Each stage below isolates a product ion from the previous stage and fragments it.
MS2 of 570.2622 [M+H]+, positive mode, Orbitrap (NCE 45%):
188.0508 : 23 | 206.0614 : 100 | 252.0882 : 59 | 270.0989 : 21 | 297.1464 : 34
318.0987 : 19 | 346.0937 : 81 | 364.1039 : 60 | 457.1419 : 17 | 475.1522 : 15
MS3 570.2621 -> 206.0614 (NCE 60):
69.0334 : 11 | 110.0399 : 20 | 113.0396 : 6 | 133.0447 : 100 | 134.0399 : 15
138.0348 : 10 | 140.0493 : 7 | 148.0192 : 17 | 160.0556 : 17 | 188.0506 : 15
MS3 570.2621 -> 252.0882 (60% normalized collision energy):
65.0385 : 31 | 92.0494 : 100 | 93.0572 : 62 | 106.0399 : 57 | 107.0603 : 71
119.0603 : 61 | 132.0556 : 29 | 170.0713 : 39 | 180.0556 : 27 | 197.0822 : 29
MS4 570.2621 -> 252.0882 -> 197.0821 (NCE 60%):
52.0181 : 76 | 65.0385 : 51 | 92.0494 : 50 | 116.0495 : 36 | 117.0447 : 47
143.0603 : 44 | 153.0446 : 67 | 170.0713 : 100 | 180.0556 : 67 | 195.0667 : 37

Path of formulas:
C31H33FN7O3+ -(C20H24N6O)-> C11H9FNO2+
Candidate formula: C31H32FN7O3. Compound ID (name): CDK9-IN-8. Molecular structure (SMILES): CN(C)C(=O)c1cc2cnc(Nc3ccc(NC(=O)C4(C(=O)Nc5ccc(F)cc5)CC4)cc3)nc2n1C1CCCC1.
